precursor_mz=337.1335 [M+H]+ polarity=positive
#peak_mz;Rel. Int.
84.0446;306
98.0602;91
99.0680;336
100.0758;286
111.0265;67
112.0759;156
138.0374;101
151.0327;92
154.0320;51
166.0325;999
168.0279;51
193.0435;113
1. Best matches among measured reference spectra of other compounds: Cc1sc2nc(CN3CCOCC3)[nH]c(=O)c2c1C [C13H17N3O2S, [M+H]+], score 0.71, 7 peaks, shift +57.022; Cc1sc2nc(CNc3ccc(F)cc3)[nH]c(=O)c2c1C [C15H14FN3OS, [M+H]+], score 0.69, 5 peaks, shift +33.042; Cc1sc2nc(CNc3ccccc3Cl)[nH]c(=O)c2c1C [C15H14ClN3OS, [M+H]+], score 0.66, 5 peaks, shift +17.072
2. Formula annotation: C15H20N4O3S
3. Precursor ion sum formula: C15H21N4O3S+
4. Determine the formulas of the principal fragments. 193.0435 C9H9N2OS+, 151.0327 C7H7N2S+, 112.0759 C6H10NO+, 100.0758 C5H10NO+, 84.0446 C4H6NO+
5. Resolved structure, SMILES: O1CCN(Cc2nc3sc(C)c(C)c3c(=O)[nH]2)C(C(N)=O)C1C
6. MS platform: Bruker timsTOF Pro 2
7. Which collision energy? 60 eV
8. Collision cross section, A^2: 176.1
